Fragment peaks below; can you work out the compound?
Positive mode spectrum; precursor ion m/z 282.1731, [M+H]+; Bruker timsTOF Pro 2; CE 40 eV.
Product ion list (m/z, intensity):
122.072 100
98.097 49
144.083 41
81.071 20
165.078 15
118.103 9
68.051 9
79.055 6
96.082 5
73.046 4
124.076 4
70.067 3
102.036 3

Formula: C13H20FN5O
Smiles: CC1(F)CCCN(C(=O)NCc2nc(C3CC3)n[nH]2)C1
